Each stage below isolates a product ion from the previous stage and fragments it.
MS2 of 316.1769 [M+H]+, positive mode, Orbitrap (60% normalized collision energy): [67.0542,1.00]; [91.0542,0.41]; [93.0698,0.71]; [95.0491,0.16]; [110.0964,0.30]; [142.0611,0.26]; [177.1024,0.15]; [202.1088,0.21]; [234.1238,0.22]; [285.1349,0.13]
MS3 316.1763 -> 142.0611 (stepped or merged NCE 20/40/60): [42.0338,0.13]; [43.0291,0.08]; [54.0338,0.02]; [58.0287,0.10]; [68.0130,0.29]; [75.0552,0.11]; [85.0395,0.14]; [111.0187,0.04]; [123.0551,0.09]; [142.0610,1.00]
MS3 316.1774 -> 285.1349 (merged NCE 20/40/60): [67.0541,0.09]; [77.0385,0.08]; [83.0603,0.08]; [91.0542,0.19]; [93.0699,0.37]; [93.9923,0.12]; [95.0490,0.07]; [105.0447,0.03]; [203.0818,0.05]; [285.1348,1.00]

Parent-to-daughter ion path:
C16H22N5O2+ -(C11H14N2)-> C5H8N3O2+
C16H22N5O2+ -(CH5N)-> C15H17N4O2+
Question: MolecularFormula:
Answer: C16H21N5O2
Question: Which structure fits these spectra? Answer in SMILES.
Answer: Cc1cnn(C2CC3CCC(C2)N3c2cc(=O)n(C)c(=O)[nH]2)c1
